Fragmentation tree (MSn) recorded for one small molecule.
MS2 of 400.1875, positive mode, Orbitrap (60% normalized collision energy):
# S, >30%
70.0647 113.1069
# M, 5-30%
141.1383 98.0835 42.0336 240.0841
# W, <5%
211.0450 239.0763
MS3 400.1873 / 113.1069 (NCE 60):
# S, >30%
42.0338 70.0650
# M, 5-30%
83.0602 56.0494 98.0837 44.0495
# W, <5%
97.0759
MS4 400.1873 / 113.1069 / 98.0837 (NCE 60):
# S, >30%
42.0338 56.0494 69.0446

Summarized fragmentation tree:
C22H30N3S2+, minus C16H17NS2 gives C6H13N2+, minus CH3 gives C5H10N2+
What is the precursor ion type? [M+H]+. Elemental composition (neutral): C22H29N3S2. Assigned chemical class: Benzothiazines / Phenothiazines. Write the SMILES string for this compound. CCSc1ccc2c(c1)N(CCCN1CCN(C)CC1)c1ccccc1S2. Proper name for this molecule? thiethylperazine.
